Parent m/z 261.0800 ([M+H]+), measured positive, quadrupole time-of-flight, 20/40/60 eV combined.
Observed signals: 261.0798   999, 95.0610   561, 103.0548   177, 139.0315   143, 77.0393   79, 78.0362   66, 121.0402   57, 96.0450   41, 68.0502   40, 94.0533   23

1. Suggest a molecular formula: C14H13ClN2O
2. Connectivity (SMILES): CC(C(=O)Nc1cccnc1)c1ccc(Cl)cc1
